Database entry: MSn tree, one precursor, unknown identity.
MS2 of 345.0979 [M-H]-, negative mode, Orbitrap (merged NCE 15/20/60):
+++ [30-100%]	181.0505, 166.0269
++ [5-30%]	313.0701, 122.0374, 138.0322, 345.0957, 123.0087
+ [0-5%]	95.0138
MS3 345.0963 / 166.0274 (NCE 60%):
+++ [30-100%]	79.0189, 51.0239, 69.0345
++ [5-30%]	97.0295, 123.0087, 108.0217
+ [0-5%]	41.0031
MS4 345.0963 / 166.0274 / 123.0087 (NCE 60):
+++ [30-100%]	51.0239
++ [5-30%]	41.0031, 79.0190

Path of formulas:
C18H17O7-, minus C10H11O3 gives C8H6O4-, minus C2H3O gives C6H3O3-
Question: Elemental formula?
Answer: C18H18O7
Question: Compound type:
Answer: Benzene and substituted derivatives / Benzophenones
Question: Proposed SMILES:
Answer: COC(=O)c1cc(O)cc(OC)c1C(=O)c1c(O)cc(C)cc1OC
Question: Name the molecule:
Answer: Monomethylsulochrin
